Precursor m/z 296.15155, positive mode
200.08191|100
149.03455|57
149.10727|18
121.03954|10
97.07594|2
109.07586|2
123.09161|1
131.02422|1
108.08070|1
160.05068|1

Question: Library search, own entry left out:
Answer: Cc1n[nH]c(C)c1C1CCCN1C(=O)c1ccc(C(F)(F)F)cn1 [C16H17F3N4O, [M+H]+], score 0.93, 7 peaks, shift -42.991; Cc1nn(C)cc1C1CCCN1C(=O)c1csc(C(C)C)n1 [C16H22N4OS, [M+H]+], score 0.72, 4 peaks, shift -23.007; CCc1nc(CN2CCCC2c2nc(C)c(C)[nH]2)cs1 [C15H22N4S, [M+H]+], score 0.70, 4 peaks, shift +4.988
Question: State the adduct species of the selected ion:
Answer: [M+H]+
Question: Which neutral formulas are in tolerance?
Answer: C13H18FN5O2 (-0.6 ppm), C16H17N5O (+3.3 ppm), C8H18F5N5O (+3.8 ppm), C16H25NS2 (+4.9 ppm); 11 CHNOPSFCl formulas within 5 ppm
Question: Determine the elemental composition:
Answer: C16H17N5O
Question: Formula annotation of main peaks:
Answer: 200.08191 C11H10N3O+; 149.10727 C9H13N2+; 121.03954 C6H5N2O+
Question: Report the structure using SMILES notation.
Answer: Cc1n[nH]c(C)c1C1CCCN1C(=O)c1ccc(C#N)cn1
Question: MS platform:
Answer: Orbitrap ID-X
Question: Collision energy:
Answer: 30% (normalized)
